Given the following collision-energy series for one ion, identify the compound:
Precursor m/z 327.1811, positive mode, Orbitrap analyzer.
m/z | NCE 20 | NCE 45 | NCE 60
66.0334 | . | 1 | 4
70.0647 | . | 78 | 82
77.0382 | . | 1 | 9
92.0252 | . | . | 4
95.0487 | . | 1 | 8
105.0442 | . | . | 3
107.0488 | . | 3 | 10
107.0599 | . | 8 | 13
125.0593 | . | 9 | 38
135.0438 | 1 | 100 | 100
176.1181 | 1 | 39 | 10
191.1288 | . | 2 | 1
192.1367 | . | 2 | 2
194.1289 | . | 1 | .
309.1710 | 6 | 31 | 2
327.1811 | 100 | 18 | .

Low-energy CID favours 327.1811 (C18H23N4O2+), whereas high-energy CID favours 135.0438 (C8H7O2+).
Adduct: [M+H]+
Fragments: 309.1710 C18H21N4O+; 176.1181 C10H14N3+; 135.0438 C8H7O2+; 107.0599 C6H7N2+; 107.0488 C7H7O+; 70.0647 C4H8N+
Formula: C18H22N4O2
Smiles: COc1cccc(C(=O)NCc2nc(C)cc(N3CCCC3)n2)c1
